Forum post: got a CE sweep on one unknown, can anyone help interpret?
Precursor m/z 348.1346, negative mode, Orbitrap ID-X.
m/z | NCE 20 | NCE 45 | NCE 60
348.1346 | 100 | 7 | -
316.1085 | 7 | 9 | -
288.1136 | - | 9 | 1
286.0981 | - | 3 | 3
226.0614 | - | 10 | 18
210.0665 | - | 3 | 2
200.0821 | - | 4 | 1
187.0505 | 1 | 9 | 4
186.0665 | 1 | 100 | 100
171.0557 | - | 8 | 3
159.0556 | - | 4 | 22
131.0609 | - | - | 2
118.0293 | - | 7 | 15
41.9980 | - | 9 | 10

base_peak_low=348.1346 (C20H18N3O3-); base_peak_high=186.0665 (C10H8N3O-)
Precursor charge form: [M-H]-. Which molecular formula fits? C20H19N3O3. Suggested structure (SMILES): COc1ccccc1CCC(=O)Nc1cnc(-c2cccc(O)c2)nc1.
